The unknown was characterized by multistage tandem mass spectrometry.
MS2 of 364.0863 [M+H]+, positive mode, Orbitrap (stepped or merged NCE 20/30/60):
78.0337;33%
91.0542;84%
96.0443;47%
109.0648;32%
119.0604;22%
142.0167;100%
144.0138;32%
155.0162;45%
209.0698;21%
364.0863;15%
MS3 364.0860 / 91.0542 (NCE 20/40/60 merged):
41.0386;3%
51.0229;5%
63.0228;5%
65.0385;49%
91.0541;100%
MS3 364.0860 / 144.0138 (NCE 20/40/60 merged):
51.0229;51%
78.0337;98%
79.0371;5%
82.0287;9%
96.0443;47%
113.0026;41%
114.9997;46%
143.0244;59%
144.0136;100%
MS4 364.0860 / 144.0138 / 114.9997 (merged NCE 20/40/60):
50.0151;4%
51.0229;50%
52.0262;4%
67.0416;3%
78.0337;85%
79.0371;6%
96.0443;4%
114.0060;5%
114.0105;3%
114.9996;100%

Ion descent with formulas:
C18H14N5O2S+, minus C11H7N5O2S gives C7H7+
{"formula": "C18H13N5O2S", "smiles": "Cc1ccccc1S(=O)(=O)Nc1nc2nc3ccccc3n2cc1C#N"}
